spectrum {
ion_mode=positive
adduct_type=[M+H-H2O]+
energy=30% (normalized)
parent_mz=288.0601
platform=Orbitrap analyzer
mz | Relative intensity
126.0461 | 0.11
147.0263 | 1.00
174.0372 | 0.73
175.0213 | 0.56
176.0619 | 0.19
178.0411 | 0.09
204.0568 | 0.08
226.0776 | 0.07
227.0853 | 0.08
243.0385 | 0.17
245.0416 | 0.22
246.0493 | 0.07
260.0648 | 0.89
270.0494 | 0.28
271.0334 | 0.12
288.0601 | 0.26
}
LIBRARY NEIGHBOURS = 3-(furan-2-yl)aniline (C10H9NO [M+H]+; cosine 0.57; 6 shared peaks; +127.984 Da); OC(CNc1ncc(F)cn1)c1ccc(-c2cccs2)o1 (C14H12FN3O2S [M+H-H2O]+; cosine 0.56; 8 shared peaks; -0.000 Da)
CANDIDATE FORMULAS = C14H12FN3O2S (-0.1 ppm), C6H14ClF2N7OS (-1.1 ppm), C17H11N3OS (+3.6 ppm), C13H11N3O6 (-4.6 ppm); 29 CHNOPSFCl formulas within 5 ppm
FORMULA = C14H12FN3O2S
PRECURSOR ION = C14H11FN3OS+
FRAGMENTS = 260.0648 C13H11FN3S+; 174.0372 C10H8NS+; 147.0263 C9H7S+
NEUTRAL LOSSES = CO (carbon monoxide) to 260.0648
SMILES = OC(CNc1ncc(F)cn1)(c1ccoc1)c1cccs1
